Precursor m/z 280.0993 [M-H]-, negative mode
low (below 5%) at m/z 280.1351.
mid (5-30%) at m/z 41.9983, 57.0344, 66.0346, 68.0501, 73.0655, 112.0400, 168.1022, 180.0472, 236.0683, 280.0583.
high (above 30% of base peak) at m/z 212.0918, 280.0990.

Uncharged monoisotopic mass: 281.1075. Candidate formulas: C11H21Cl2N3O (+1.5 ppm), C10H21ClN3O2P (+2.1 ppm), C11H17F2NO5 (-3.2 ppm), C8H17FN5O3P (+4.5 ppm), C17H15NO3 (+4.9 ppm); 13 CHNOPSFCl formulas within 5 ppm. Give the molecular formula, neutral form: C11H17F2NO5. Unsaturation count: 3. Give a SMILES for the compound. CC(C)(C)OC(=O)N1CC(OC(F)F)CC1C(=O)O. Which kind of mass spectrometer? Orbitrap ID-X. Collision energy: stepped or merged NCE 20/30/60.
